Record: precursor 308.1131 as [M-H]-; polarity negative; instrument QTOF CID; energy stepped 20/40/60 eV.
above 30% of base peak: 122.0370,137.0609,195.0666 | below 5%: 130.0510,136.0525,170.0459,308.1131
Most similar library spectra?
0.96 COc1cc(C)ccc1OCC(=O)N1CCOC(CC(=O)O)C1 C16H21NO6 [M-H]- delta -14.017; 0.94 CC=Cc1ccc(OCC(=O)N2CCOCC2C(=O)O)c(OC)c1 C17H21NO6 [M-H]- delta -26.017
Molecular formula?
C15H19NO6
Which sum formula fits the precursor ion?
C15H18NO6-
Can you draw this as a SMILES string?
COc1cc(C)ccc1OCC(=O)N1CCOCC1C(=O)O
